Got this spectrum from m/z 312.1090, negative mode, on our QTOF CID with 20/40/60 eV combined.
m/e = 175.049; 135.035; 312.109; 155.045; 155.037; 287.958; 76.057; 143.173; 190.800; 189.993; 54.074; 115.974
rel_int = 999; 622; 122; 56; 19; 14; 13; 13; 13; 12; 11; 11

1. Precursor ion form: [M-H]-
2. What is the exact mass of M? 313.1150
3. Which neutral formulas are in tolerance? C10H16ClN9O (-1.1 ppm), C11H19F3N3O2P (-1.3 ppm), C9H20ClN5O5 (+3.1 ppm), C13H14F3N5O (+3.9 ppm), C10H18F3N5OS (-6.8 ppm); 37 CHNOPSFCl formulas within 10 ppm
4. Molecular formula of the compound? C13H14F3N5O
5. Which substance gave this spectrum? 1-[5-methyl-6-(trifluoromethyl)pyridin-3-yl]-3-[2-(1H-pyrazol-4-yl)ethyl]urea
6. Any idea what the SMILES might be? c1c(NC(=O)NCCc2cn[nH]c2)cnc(C(F)(F)F)c1C
